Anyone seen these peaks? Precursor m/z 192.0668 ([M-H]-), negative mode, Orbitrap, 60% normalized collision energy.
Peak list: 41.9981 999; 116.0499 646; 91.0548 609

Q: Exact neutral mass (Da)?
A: 193.0739
Q: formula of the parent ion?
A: C10H10NO3-
Q: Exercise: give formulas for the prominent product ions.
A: 116.0499 C8H6N-, 91.0548 C7H7-, 41.9981 CNO-
Q: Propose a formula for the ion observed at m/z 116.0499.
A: C8H6N-
Q: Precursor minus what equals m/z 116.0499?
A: C2H4O3
Q: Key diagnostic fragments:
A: 41.9981 = cyanate
Q: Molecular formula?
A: C10H11NO3
Q: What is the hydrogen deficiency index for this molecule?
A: 6
Q: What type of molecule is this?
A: Organic acids and derivatives > Carboxylic acids and derivatives
Q: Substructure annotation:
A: carboxylic acid; amide; benzene ring
Q: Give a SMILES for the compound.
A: Cc1cccc(C(=O)NCC(=O)O)c1
Q: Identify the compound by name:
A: 3-Methylhippuric acid
